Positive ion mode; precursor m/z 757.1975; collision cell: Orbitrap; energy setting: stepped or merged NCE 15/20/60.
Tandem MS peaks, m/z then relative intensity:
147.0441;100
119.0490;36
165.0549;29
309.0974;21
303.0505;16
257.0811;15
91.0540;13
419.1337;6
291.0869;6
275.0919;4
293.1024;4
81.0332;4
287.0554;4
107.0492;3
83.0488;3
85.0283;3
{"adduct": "[M+H]+", "formula": "C36H36O18", "name": "Variabiloside E", "smiles": "CC1OC(OCC2OC(Oc3c(-c4ccc(O)c(O)c4)oc4cc(O)cc(O)c4c3=O)C(O)C(O)C2OC(=O)C=Cc2ccc(O)cc2)C(O)C(O)C1O"}
